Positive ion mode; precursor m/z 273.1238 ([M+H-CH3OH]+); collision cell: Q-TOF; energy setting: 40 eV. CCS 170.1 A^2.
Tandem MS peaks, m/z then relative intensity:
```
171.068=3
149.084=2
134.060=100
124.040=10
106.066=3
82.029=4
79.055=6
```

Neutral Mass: 304.1423
Precursor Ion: C15H17N2O3+
Formula: C16H20N2O4
Smiles: c1(C)oc(C)nc1C(=O)NCc1ccc(C(OC)OC)cc1
